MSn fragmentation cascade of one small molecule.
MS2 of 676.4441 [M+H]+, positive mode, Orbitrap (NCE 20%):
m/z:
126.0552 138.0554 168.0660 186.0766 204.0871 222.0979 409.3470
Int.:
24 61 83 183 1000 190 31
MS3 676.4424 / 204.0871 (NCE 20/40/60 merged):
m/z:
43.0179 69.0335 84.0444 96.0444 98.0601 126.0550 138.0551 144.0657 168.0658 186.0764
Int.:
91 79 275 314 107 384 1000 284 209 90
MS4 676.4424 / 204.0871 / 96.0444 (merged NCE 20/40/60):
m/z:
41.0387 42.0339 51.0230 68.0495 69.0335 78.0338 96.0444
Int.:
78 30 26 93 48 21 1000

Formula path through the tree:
C38H62NO9+, minus C30H48O4 gives C8H14NO5+, minus C3H8O4 gives C5H6NO+
Which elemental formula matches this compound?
C38H61NO9
Name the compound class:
Terpene glycosides
SMILES:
CC(=O)NC1C(OC2CCC3(C)C(CCC4(C)C3CC=C3C5CC(C)(C)CCC5(C(=O)O)C(O)CC34C)C2(C)C)OC(CO)C(O)C1O
Associated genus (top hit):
Tetrapleura
